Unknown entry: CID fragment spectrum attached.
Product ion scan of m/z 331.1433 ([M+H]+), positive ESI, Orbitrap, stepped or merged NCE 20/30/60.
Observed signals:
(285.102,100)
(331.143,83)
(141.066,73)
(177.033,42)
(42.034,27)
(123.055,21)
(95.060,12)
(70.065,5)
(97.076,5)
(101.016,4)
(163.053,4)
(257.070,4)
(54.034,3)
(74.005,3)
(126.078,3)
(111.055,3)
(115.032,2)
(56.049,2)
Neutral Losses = C2H6O (ethanol) to 285.102
Formula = C13H22N4O4S
Groups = sulfonamide, carbamate, imidazole
Smiles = C1CCN(C(=O)OCC)CCN1S(=O)(=O)c1cn(C)c(C)n1
